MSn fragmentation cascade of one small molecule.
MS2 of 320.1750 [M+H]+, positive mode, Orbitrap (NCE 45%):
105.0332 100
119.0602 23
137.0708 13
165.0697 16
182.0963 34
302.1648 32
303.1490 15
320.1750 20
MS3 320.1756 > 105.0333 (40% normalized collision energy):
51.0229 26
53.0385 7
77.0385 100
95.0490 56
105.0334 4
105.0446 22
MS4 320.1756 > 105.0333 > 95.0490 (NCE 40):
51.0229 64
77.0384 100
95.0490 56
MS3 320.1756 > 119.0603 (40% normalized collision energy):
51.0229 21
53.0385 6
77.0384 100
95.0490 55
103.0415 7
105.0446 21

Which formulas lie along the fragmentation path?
C20H22N3O+ -(C13H17N3)-> C7H5O+
C20H22N3O+ -(C13H15NO)-> C7H7N2+
1. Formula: C20H21N3O
2. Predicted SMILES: O=C(NNC1=NC2(CCCC2)Cc2ccccc21)c1ccccc1
